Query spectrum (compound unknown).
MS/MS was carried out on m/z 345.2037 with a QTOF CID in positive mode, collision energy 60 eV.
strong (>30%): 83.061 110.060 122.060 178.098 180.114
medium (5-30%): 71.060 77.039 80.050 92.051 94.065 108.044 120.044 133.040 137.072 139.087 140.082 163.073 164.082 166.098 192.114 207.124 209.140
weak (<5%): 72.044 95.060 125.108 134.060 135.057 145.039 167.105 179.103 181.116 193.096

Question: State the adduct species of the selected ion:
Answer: [M+H]+
Question: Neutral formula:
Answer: C17H24N6O2
Question: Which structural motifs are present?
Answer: amide; phenol; aniline nitrogen; pyrrolidine; pyrazole; pyrimidine
Question: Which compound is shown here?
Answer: 1-{3-[2-(dimethylamino)-6-hydroxypyrimidin-4-yl]pyrrolidin-1-yl}-3-(4-methyl-1H-pyrazol-1-yl)propan-1-one
Question: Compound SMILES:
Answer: Cc1cnn(CCC(=O)N2CCC(c3cc(O)nc(N(C)C)n3)C2)c1
